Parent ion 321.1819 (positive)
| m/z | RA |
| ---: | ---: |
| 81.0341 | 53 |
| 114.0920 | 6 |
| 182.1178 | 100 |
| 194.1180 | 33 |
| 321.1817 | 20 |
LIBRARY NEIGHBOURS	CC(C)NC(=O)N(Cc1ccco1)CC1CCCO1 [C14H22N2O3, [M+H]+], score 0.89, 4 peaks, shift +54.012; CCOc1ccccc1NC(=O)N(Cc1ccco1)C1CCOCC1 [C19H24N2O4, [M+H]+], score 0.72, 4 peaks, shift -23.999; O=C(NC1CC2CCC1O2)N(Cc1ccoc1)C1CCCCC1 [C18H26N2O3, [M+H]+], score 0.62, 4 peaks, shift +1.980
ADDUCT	[M+H]+
CANDIDATE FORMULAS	C17H24N2O4 (+3.2 ppm), C18H25FN2S (+7.4 ppm), C17H27ClF2O (+8.7 ppm); 28 CHNOPSFCl formulas within 10 ppm
FORMULA	C17H24N2O4
FRAGMENTS	194.1180 C11H16NO2+, 182.1178 C10H16NO2+, 114.0920 C6H12NO+, 81.0341 C5H5O+
NAME	1-[(furan-2-yl)methyl]-3-{7-oxabicyclo[2.2.1]heptan-2-yl}-1-[(oxolan-2-yl)methyl]urea
SMILES	O=C(NC1CC2CCC1O2)N(Cc1ccco1)CC1CCCO1
INSTRUMENT	Bruker timsTOF Pro 2
COLLISION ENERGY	20 eV
